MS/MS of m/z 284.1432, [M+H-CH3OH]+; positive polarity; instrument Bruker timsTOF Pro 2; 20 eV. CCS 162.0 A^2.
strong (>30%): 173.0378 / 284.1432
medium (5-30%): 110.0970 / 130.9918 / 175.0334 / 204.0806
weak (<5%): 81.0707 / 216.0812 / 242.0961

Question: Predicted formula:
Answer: C14H25N3O3S
Question: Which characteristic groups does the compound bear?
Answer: methoxy; sulfonamide; pyrazole
Question: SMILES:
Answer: COC1CCC(N(C)S(=O)(=O)c2cnn(C(C)C)c2)CC1
